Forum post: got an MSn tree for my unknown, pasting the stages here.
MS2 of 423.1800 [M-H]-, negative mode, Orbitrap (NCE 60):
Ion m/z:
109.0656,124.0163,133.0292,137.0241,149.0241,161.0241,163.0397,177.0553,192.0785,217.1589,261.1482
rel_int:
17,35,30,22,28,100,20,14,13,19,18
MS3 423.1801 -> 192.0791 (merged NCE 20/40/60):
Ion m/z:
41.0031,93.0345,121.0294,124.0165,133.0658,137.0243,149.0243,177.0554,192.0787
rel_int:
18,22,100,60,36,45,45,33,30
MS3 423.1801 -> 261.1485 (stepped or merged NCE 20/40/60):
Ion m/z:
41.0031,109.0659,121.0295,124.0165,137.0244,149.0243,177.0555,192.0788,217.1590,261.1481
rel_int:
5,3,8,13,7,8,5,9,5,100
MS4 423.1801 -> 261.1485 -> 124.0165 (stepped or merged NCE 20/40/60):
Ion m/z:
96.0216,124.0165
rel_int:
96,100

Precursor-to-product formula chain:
C25H27O6- -(C14H15O3)-> C11H12O3-
C25H27O6- -(C9H6O3)-> C16H21O3-
{"formula": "C25H28O6", "np_class": "Shikimates and Phenylpropanoids > Isoflavonoids", "name": "Orientanol E", "smiles": "CC(C)=CCc1c(O)c(CC=C(C)C)c2c(c1O)C(=O)C(c1ccc(O)cc1O)CO2"}
